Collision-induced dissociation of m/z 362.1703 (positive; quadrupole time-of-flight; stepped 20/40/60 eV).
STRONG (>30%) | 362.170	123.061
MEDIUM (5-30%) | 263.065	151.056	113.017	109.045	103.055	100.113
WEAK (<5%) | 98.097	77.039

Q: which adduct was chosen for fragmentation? [M+H]+
Possible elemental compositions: C19H24FN3OS (+1.7 ppm), C14H19F4N7 (-2.2 ppm), C20H25FNO2P (+6.5 ppm); 66 CHNOPSFCl formulas within 10 ppm
Which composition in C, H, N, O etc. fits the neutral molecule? C19H24FN3OS
Functional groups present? amide, tertiary amine, benzene ring, piperidine, thiazole, aryl fluoride
2D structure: CC1CCN(Cc2csc(NC(=O)CCc3ccccc3F)n2)CC1
